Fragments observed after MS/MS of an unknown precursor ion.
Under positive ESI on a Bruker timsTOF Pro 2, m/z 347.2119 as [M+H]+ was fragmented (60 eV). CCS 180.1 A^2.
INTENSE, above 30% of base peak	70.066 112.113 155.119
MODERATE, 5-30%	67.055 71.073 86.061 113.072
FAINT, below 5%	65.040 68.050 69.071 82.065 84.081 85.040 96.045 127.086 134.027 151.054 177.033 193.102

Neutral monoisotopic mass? 346.2039. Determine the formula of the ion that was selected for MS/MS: C15H31N4O3S+. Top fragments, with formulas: 155.119 C8H15N2O+; 112.113 C7H14N+; 70.066 C4H8N+. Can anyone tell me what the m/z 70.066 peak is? C4H8N+. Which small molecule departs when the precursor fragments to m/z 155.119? C7H16N2O2S. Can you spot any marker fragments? 70.066 = pyrrolinium (proline/pyrrolidine immonium). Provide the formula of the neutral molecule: C15H30N4O3S. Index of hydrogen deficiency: 3. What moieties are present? tertiary amine, sulfonamide, urea, pyrrolidine. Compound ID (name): N-[3-(dimethylamino)cyclopentyl]-3-[(propan-2-yl)sulfamoyl]pyrrolidine-1-carboxamide. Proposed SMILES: CC(C)NS(=O)(=O)C1CCN(C(=O)NC2CCC(N(C)C)C2)C1.
